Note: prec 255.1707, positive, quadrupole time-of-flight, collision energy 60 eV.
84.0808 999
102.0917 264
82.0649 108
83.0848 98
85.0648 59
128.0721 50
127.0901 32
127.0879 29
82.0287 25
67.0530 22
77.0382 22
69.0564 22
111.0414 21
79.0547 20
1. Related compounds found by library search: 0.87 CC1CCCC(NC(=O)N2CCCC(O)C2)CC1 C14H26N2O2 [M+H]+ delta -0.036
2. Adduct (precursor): [M+H]+
3. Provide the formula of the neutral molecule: C13H22N2O3
4. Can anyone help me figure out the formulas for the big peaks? 102.0917 C5H12NO+; 85.0648 C5H9O+; 84.0808 C5H10N+; 83.0848 C6H11+; 82.0649 C5H8N+
5. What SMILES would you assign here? NC(=O)N1CCCC1COC(=O)CC1CCCC1
